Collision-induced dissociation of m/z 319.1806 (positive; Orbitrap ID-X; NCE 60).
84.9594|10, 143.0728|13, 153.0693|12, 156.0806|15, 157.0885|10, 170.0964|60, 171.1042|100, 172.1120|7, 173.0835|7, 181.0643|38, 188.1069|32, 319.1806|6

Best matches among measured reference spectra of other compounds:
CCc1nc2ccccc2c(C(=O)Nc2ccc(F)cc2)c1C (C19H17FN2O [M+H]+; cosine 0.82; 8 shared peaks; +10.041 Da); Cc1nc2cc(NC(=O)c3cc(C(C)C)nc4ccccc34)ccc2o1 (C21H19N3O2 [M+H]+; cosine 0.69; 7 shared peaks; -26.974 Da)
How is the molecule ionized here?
[M+H]+
Best-fit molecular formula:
C21H22N2O
Peak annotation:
181.0643 C13H9O+; 171.1042 C12H13N+; 170.0964 C12H12N+
Putative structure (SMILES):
CCc1nc2ccccc2c(C(=O)Nc2c(C)cccc2C)c1C
